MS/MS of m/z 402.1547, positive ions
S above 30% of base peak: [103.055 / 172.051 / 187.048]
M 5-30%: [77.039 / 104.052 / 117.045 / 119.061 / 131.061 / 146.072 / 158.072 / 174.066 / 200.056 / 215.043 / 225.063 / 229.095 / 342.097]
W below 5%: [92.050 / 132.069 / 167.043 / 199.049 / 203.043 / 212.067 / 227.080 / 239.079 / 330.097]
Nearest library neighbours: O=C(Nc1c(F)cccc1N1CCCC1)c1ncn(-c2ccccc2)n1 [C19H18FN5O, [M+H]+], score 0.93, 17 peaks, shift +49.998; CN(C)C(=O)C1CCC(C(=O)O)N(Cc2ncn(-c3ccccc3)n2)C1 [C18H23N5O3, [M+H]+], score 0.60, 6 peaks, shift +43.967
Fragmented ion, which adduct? [M+H]+
neutral_monoisotopic_mass: 401.1463
Candidate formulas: C20H18F3N5O (+2.7 ppm), C17H19N7O5 (+6.6 ppm), C15H27ClF2N3O3P (+6.9 ppm), C18H27NO7S (-8.5 ppm), C16H21F2N5O5 (-9.1 ppm); 122 CHNOPSFCl formulas within 10 ppm
From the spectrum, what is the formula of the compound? C20H18F3N5O
Formula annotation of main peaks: 229.095 C11H12F3N2+, 215.043 C9H6F3N2O+, 187.048 C8H6F3N2+, 172.051 C9H6N3O+, 146.072 C8H8N3+
Deduced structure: O=C(Nc1cc(C(F)(F)F)ccc1N1CCCC1)c1ncn(-c2ccccc2)n1
MS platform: Bruker timsTOF Pro 2
Energy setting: 60 eV
Collision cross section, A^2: 196.4
